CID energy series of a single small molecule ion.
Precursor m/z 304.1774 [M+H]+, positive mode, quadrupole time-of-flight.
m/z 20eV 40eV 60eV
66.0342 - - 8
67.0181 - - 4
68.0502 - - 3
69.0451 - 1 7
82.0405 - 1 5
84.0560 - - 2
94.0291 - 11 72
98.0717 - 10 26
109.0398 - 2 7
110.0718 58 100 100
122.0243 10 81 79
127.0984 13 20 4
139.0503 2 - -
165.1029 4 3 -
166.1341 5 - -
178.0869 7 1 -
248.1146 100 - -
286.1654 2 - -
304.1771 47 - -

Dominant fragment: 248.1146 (C11H14N5O2+) at low energy, 110.0718 (C5H8N3+) at high energy.
Formula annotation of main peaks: 248.1146 C11H14N5O2+; 127.0984 C5H11N4+; 122.0243 C6H4NO2+; 110.0718 C5H8N3+; 98.0717 C4H8N3+; 94.0291 C5H4NO+. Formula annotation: C15H21N5O2. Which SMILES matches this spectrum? n1cccc(C(=O)NCCc2nncn2C)c1OCC(C)C. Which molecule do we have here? N-[2-(4-methyl-4H-1,2,4-triazol-3-yl)ethyl]-2-(2-methylpropoxy)pyridine-3-carboxamide.
